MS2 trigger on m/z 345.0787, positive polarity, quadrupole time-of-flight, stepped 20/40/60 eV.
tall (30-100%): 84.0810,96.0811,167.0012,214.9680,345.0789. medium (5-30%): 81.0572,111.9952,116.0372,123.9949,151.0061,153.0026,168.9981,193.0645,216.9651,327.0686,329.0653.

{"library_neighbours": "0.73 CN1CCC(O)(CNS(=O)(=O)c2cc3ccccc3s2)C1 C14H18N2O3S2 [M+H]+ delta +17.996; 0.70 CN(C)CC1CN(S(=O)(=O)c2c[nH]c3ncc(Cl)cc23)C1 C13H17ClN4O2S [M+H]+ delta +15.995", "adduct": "[M+H]+", "candidate_formulas": "C13H17ClN4O3S (+1.3 ppm), C10H15ClF2N4O5 (+4.4 ppm), C11H10F2N6O5 (+9.7 ppm); 116 CHNOPSFCl formulas within 10 ppm", "formula": "C13H17ClN4O3S", "groups": "alcohol; tertiary amine; sulfonamide; pyridine; pyrrolidine; aryl chloride", "smiles": "CN1CCC(O)(CNS(=O)(=O)c2c[nH]c3ncc(Cl)cc23)C1"}
